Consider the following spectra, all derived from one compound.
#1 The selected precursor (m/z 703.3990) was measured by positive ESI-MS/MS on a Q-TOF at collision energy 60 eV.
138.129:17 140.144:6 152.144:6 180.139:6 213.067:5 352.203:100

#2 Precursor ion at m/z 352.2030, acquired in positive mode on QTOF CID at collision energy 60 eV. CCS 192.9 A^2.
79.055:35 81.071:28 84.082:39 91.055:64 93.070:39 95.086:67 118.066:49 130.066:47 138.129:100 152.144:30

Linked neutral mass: 351.1959 from 703.3990 as [2M+H]+; 351.1957 from 352.2030 as [M+H]+
Question: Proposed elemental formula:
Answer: C21H25N3O2
Question: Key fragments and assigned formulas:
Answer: from the [M+H]+ precursor, 138.129 C9H16N+; 118.066 C8H8N+; 95.086 C7H11+; 93.070 C7H9+; 91.055 C7H7+
Question: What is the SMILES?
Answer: c1cccc(-c2cncn(CC(=O)N3CCCC4CCCCC43)c2=O)c1
